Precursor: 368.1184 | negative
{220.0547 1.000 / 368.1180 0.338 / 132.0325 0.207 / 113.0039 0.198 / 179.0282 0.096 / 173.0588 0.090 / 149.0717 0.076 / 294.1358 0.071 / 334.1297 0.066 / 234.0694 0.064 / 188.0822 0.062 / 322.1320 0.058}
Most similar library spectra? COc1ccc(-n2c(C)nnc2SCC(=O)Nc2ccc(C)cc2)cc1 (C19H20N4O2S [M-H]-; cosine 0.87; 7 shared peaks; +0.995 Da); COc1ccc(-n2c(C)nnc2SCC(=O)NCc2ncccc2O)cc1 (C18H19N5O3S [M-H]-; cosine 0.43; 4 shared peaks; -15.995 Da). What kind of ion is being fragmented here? [M-H]-. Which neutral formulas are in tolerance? C18H19N5O2S (-0.7 ppm), C15H23ClF3N3S (+0.9 ppm), C18H16F5N3 (-2.1 ppm), C12H22Cl2FN7O (+2.7 ppm), C12H21F2N5O4S (-6.9 ppm); 90 CHNOPSFCl formulas within 10 ppm. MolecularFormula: C18H19N5O2S. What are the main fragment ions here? 220.0547 C10H10N3OS-, 179.0282 C8H7N2OS-, 149.0717 C8H9N2O-. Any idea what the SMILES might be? n1(-c2ccc(OC)cc2)c(C)nnc1SCC(=O)NCc1cccnc1. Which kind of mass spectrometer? Bruker timsTOF Pro 2. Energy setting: stepped 20/40/60 eV. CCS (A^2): 193.9.
